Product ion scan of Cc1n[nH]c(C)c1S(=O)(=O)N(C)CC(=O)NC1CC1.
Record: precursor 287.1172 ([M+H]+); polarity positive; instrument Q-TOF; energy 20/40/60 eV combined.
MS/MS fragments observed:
major (>30%): [159.023 [C5H7N2O2S+], 202.065 [C7H12N3O2S+]]
moderate (5-30%): [129.102 [C6H13N2O+], 161.020]
minor (<5%): [97.076 [C5H9N2+], 95.061 [C5H7N2+], 111.056 [C5H7N2O+], 191.049 [C6H11N2O3S+], 84.081, 177.033 [C5H9N2O3S+], 204.062]
Collision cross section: 163.3
